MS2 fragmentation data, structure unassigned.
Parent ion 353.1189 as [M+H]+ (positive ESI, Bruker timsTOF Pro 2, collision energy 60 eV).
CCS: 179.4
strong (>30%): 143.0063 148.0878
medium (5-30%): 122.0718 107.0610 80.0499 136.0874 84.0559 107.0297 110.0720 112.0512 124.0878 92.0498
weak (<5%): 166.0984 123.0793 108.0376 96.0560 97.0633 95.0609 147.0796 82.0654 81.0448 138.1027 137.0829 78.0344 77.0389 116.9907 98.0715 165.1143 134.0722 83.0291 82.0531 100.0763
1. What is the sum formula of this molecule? C16H18ClFN4O2
2. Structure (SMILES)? Cc1n[nH]c(C2CCC(CNC(=O)Cc3ccc(F)cc3Cl)O2)n1
